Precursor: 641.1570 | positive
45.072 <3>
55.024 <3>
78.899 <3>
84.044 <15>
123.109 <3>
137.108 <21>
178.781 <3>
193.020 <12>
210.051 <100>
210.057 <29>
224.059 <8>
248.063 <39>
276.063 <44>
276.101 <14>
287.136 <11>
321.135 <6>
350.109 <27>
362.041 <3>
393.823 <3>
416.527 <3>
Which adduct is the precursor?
[2M+H]+
Neutral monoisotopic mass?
320.0743
Assigned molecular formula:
C14H13FN4O2S
Assign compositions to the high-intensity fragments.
84.044 C4H6NO+
Tentative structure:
O=C1CCC(C(=O)Nc2nnc(Cc3cccc(F)c3)s2)N1
Which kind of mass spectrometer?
Bruker timsTOF Pro 2
CE:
60 eV
CCS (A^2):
243.9
